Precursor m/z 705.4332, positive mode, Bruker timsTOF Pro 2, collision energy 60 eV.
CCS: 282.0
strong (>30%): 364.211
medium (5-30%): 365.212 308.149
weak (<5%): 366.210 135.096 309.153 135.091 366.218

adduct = [2M+Na]+
neutral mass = 341.2216
formula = C19H27N5O
name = 1-tert-butyl-3-cyclopropyl-N-{[2-(dimethylamino)pyridin-3-yl]methyl}-1H-pyrazole-5-carboxamide
smiles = N(Cc1cccnc1N(C)C)C(=O)c1cc(C2CC2)nn1C(C)(C)C
